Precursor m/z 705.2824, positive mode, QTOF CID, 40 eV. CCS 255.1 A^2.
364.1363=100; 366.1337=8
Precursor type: [2M+Na]+
exact_mass_neutral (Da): 341.1461
What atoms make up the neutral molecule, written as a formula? C17H24FNO3S
What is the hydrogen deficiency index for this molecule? 6
